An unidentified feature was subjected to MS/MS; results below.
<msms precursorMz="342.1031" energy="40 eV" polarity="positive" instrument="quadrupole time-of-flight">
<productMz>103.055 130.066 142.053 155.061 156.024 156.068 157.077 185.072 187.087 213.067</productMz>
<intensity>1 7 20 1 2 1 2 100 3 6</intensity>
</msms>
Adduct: [M+H]+
Precursor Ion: C16H16N5O2S+
Fragments: 213.067 C12H9N2O2+; 185.072 C11H9N2O+; 142.053 C9H6N2+
Formula: C16H15N5O2S
Smiles: CCc1nnc(NC(=O)c2nn(-c3cccc(C)c3)ccc2=O)s1
